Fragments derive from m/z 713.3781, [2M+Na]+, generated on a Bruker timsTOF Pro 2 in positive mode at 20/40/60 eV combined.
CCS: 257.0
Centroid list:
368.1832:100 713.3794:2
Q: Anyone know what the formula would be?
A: C20H27NO4
Q: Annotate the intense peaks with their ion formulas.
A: 368.1832 C20H27NNaO4+
